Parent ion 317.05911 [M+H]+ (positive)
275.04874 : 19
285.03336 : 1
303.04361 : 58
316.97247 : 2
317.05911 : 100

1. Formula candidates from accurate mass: C15H12N2O4S (+0.2 ppm), C11H16F3O3PS (+2.7 ppm), C9H15Cl2FN4O3 (+4.1 ppm), C12H19ClF2OS2 (-4.9 ppm); 43 CHNOPSFCl formulas within 5 ppm
2. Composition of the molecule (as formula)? C15H12N2O4S
3. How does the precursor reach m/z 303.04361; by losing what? CH2
4. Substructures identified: ester; methoxy; benzene ring; pyridine
5. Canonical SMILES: COC(=O)c1ccc2c(ccn2S(=O)(=O)c2ccccc2)n1
6. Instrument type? Orbitrap ID-X
7. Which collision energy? NCE 15%
